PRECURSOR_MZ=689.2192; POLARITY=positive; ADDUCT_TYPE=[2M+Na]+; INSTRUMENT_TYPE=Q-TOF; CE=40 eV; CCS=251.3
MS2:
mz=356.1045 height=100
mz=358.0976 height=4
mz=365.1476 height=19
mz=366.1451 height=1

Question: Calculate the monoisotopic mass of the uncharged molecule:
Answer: 333.1147
Question: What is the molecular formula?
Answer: C16H19N3O3S
Question: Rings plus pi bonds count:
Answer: 9
